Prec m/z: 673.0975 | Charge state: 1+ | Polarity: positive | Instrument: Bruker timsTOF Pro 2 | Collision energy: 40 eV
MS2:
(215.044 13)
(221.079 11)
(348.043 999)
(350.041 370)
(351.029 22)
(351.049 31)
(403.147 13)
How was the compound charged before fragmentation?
[2M+Na]+
Which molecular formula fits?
C15H16ClNO3S
Structure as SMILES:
COc1ccc(C)cc1S(=O)(=O)Nc1cccc(Cl)c1C
